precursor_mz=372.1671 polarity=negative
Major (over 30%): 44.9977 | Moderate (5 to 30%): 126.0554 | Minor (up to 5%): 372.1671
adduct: [M+HCOO]-
neutral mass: 327.1695
candidate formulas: C17H21N5O2 (-1.9 ppm), C14H27F2NO3S (+2.8 ppm), C11H27Cl2N7 (-4.9 ppm); 15 CHNOPSFCl formulas within 5 ppm
formula: C17H21N5O2
fragments: 126.0554 C6H8NO2-
rdbe: 10
groups: amide, benzene ring
smiles: CCNC(=O)CCC(=O)N1CC(n2cc(-c3ccccc3)nn2)C1
instrument: Orbitrap ID-X
collision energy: 15% (normalized)
